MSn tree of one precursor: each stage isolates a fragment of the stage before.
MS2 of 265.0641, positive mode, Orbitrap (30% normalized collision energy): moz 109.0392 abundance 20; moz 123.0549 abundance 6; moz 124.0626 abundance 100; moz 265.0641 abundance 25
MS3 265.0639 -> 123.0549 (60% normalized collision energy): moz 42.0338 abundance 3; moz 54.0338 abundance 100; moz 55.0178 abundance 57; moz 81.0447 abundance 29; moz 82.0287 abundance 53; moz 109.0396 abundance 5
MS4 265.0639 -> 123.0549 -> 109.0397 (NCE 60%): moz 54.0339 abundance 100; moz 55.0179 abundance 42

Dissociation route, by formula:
C12H13N2O3S+ -(C6H6O2S)-> C6H7N2O+ -(CH2)-> C5H5N2O+
{"adduct": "[M+H]+", "formula": "C12H12N2O3S", "smiles": "COc1ccc(NS(=O)(=O)c2ccccc2)cn1", "name": "N-(6-methoxy-3-pyridinyl)benzenesulfonamide"}
